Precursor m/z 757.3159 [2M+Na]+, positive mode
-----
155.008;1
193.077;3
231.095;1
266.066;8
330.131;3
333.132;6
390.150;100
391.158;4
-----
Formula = C17H20F3N5O
Rdbe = 9
Smiles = CC(C)n1cc(CN2CCNC(=O)C2c2ccccc2C(F)(F)F)nn1
Instrument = Bruker timsTOF Pro 2
Collision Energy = 60 eV
Ccs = 256.9
